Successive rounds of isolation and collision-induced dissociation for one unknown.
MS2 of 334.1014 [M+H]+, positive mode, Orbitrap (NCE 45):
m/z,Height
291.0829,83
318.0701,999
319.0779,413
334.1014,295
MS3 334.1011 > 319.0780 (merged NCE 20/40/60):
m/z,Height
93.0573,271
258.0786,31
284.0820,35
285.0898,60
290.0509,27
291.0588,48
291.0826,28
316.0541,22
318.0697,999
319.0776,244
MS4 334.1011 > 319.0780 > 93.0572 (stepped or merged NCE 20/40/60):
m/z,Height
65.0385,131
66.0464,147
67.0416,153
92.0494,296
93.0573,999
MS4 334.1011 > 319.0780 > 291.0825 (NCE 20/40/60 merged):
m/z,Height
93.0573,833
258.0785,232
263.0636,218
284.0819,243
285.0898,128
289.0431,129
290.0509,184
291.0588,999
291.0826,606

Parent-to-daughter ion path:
C19H16N3OS+ -(CH3)-> C18H13N3OS+ -(C12H6N2OS)-> C6H7N+
C19H16N3OS+ -(CH3)-> C18H13N3OS+ -(CO)-> C17H13N3S+
1. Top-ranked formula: C19H15N3OS
2. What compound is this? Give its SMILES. COc1ccccc1-c1ccc(C#N)c(SCc2ccncc2)n1
